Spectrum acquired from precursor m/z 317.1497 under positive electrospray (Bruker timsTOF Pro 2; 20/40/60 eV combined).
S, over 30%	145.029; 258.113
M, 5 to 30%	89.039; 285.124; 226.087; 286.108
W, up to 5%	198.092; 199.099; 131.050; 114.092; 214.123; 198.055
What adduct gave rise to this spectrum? [M+H]+. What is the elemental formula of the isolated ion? C17H21N2O4+. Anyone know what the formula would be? C17H20N2O4. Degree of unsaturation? 9. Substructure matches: amide; methoxy; benzene ring; pyrrolidine; furan. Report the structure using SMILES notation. CNC(=O)C1(COC)CCCN1C(=O)c1cc2ccccc2o1.
